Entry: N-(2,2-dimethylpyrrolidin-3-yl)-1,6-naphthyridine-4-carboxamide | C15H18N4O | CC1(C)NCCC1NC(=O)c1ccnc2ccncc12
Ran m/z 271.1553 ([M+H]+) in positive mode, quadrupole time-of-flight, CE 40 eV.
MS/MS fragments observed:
strong (>30%): 129.0456 [C8H5N2+] 157.0404 [C9H5N2O+] 174.0673 [C9H8N3O+] 197.1082
medium (5-30%): 79.0552 [C6H7+] 81.0711 [C6H9+] 98.0971 [C6H12N+] 102.0344 131.0610 [C8H7N2+] 145.0767 173.0716 182.0835 199.0756 [C11H9N3O+] 214.1349 [C13H16N3+] 242.1298 [C14H16N3O+] 254.1296 [C15H16N3O+]
